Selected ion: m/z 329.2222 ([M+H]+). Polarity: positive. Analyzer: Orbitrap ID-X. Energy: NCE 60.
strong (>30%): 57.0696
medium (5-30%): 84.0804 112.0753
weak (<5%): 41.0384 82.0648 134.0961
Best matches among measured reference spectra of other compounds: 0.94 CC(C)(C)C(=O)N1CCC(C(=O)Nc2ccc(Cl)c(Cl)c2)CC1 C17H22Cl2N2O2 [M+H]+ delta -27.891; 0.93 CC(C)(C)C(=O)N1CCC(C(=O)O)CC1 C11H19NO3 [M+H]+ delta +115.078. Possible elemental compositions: C20H28N2O2 (-0.5 ppm), C12H30ClFN6O (-1.3 ppm), C15H28F4N2O (+3.5 ppm); 11 CHNOPSFCl formulas within 5 ppm. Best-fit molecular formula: C20H28N2O2. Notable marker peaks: 84.0804 = tetrahydropyridinium (piperidine type); 57.0696 = butyl cation. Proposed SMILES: CC1Cc2ccccc2N1C(=O)C1CCN(C(=O)C(C)(C)C)CC1.
